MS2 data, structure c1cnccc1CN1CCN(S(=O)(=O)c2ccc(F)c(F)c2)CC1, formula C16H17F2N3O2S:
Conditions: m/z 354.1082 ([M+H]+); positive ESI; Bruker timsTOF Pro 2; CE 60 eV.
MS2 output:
-----
65.039:3 C5H5+
68.050:4 C4H6N+
70.065:4 C4H8N+
79.042:3 C5H5N+
80.050:100 C5H6N+
83.061:7 C4H7N2+
92.050:74 C6H6N+
97.076:12 C5H9N2+
106.065:10 C7H8N+
107.063:5 C3H11N2S+
113.020:7 C6H3F2+
119.061:6 C7H7N2+
120.068:3 C7H8N2+
121.076:6 C7H9N2+
133.076:3 C8H9N2+
135.092:69 C8H11N2+
-----
